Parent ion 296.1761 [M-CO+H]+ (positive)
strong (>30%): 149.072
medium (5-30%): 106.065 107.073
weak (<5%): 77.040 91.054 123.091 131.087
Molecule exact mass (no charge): 323.1634
Formulas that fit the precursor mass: C10H23FN7O2P (+0.8 ppm), C19H21N3O2 (+1.1 ppm), C12H26N3O5P (+8.4 ppm), C15H17N9 (+9.4 ppm); 28 CHNOPSFCl formulas within 10 ppm
Top-ranked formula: C19H21N3O2
Structure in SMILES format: c1cnc(C(=O)NC2c3ccccc3CC2O)cc1N1CCCC1
Which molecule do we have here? N-[(1R,2S)-2-hydroxy-2,3-dihydro-1H-inden-1-yl]-4-(pyrrolidin-1-yl)pyridine-2-carboxamide
Instrument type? Bruker timsTOF Pro 2
CE: 40 eV
CCS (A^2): 173.7
